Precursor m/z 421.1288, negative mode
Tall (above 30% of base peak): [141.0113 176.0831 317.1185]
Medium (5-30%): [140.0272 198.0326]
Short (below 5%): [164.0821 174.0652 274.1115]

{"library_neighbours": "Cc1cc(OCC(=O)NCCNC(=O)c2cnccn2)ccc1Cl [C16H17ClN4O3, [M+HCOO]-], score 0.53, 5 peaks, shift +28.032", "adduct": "[M+HCOO]-", "neutral_mass": "376.1302", "formula": "C18H21ClN4O3", "name": "5-{[2-(4-chloro-2-methylphenoxy)acetamido]methyl}-4H,5H,6H,7H-pyrazolo[1,5-a]pyridine-3-carboxamide", "smiles": "Cc1cc(Cl)ccc1OCC(=O)NCC1CCn2ncc(C(N)=O)c2C1", "instrument": "Bruker timsTOF Pro 2", "collision_energy": "40 eV", "ccs": "195.6"}
